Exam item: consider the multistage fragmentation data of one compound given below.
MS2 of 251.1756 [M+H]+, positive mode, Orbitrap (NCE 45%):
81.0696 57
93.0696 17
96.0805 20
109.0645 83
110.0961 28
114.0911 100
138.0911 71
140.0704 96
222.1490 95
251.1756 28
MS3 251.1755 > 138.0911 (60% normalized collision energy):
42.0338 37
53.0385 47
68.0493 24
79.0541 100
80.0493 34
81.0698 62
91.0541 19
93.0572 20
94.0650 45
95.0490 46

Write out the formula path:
C14H23N2O2+ -(C6H11NO)-> C8H12NO+
Q: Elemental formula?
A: C14H22N2O2
Q: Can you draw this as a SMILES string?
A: O=C(C1CC12CCNCC2)N1CC2CCC(C1)O2
